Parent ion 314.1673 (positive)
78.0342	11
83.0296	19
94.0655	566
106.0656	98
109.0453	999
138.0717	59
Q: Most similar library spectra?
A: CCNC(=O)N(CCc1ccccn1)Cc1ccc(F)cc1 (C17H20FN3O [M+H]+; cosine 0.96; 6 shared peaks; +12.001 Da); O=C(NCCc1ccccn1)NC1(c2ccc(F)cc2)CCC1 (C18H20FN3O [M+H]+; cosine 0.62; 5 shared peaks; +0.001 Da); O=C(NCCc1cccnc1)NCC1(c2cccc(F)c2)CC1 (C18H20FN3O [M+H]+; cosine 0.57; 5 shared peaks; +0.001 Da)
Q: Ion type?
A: [M+H]+
Q: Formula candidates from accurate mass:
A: C10H27N5O2S2 (-1.9 ppm), C18H20FN3O (+3.1 ppm), C8H18F3N9O (+4.4 ppm), C13H23N5O2S (+8.9 ppm); 27 CHNOPSFCl formulas within 10 ppm
Q: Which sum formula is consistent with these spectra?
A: C18H20FN3O
Q: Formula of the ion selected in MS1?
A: C18H21FN3O+
Q: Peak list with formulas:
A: 138.0717 C8H9FN+, 109.0453 C7H6F+, 106.0656 C7H8N+, 94.0655 C6H8N+
Q: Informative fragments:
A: 109.0453 = fluorobenzyl
Q: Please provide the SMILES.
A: O=C(NC1CC1)N(CCc1ccccn1)Cc1ccc(F)cc1
Q: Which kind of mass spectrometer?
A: Bruker timsTOF Pro 2
Q: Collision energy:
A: 40 eV
Q: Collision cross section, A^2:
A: 173.8
